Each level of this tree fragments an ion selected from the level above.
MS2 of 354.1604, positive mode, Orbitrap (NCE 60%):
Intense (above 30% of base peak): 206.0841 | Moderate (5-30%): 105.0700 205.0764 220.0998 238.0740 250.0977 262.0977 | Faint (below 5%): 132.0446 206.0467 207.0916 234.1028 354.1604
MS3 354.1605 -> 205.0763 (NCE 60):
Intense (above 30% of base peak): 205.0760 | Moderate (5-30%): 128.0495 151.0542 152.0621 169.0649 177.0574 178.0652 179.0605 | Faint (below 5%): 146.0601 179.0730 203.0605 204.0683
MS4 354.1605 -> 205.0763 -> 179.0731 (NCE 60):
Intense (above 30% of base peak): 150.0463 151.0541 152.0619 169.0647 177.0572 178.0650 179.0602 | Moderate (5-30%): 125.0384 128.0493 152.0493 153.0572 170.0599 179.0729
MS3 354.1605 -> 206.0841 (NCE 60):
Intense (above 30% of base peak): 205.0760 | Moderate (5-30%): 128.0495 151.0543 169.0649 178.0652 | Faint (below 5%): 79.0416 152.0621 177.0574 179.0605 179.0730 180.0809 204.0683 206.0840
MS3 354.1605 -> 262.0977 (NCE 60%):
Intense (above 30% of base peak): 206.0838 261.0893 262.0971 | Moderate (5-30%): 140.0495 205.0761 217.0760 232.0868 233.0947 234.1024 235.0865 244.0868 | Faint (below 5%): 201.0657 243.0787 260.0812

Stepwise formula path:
C23H20N3O+ -(C9H11NO)-> C14H9N2+ -(CN)-> C13H9N+
C23H20N3O+ -(C9H10NO)-> C14H10N2+
C23H20N3O+ -(C7H8)-> C16H12N3O+
Question: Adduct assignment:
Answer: [M+H]+
Question: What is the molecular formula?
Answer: C23H19N3O
Question: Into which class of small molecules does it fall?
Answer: Quinoline carboxamides
Question: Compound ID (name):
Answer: N-(2-phenylethyl)-2-(pyridin-3-yl)quinoline-4-carboxamide
Question: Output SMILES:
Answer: O=C(NCCc1ccccc1)c1cc(-c2cccnc2)nc2ccccc12
